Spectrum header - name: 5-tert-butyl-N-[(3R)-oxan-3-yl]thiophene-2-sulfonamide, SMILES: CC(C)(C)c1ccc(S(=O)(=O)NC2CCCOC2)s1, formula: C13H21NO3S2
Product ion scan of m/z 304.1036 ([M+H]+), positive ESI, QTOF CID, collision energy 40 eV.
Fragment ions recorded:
BIG PEAKS [>30%]: [105.071, 127.058 [C7H11S+], 203.020 [C8H11O2S2+]]
MID-SIZE PEAKS [5-30%]: [67.055 [C5H7+], 77.039, 79.055, 84.082 [C5H10N+], 85.065 [C5H9O+], 91.055, 93.070, 106.078, 111.027]
